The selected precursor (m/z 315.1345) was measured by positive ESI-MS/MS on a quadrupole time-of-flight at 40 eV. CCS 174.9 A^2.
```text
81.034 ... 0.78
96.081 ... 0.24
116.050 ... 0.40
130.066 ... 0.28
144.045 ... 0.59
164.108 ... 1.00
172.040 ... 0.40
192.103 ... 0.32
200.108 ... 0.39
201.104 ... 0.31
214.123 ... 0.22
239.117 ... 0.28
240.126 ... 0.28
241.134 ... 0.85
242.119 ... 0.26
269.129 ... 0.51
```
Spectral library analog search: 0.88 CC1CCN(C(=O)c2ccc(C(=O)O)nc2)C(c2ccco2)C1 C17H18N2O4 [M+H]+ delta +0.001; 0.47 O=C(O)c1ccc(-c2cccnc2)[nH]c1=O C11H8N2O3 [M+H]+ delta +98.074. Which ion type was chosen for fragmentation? [M+H]+. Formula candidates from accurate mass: C17H24ClFS (+0.3 ppm), C11H24Cl2N4O2 (-1.3 ppm), C17H18N2O4 (+1.8 ppm), C9H22N4O6S (+3.9 ppm), C8H23N6O3PS (-5.6 ppm); 48 CHNOPSFCl formulas within 10 ppm. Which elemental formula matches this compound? C17H18N2O4. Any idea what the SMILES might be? O=C(O)c1ccc(C(=O)N2CCCCCC2c2ccco2)cn1. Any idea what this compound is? 5-[2-(furan-2-yl)azepane-1-carbonyl]pyridine-2-carboxylic acid.
